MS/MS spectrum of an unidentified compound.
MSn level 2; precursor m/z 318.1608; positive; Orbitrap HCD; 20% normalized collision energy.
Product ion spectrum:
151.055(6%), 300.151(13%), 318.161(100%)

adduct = [M+H]+
formula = C17H20FN3O2
smiles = c1c(C(=O)Nc2cc(C3CCOCC3)[nH]n2)cc(C)c(F)c1C
